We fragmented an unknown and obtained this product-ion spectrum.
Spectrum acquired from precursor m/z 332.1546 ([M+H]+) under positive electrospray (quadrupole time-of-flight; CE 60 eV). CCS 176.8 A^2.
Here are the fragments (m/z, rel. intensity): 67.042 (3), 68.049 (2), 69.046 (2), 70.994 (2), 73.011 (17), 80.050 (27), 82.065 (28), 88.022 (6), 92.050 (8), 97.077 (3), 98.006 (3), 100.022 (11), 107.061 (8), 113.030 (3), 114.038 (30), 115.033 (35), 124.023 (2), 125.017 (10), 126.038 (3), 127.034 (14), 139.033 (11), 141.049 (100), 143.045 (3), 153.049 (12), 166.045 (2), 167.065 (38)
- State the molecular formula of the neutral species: C16H21N5OS
- Suggested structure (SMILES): c1ccnc(CNC(=O)CN2CCN(c3nc(C)cs3)CC2)c1
